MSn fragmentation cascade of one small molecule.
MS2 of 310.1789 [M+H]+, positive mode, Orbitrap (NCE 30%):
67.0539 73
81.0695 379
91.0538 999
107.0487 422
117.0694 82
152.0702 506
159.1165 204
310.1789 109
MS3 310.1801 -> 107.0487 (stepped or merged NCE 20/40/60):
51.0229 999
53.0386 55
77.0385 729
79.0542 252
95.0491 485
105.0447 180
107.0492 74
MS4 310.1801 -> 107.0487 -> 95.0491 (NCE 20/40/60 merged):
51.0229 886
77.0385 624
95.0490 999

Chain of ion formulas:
C20H24NO2+ -(C13H17NO)-> C7H7O+ -(C)-> C6H7O+
{"formula": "C20H23NO2", "smiles": "O=C(COc1ccccc1)NCC1(c2ccccc2)CCCC1"}
